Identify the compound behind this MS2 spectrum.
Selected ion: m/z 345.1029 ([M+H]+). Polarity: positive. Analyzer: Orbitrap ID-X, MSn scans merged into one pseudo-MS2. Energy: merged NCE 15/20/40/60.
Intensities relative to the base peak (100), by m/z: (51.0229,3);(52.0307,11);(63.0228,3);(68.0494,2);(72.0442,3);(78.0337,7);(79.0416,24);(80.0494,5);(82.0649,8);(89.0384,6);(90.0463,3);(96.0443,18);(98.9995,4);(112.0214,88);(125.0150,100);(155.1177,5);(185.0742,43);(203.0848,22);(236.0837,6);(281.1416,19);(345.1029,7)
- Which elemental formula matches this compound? C15H21ClN2O3S
- Inferred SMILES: CN(C)C(=O)C1CCN(S(=O)(=O)Cc2ccc(Cl)cc2)CC1
